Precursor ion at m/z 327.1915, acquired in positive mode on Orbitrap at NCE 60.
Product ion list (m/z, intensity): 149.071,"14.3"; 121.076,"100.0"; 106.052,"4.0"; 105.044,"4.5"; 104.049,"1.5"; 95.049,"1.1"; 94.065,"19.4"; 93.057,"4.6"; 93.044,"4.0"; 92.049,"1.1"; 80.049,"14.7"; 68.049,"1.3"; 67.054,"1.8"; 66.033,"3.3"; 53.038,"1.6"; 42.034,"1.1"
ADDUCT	[M+H]+
FORMULA	C17H22N6O
RDBE	10
GROUPS	amide, aniline nitrogen, piperidine, pyrazole, pyrimidine
SMILES	Cn1ncc(C(=O)N2CCCC(c3ccnc(N)n3)C2)c1C1CC1
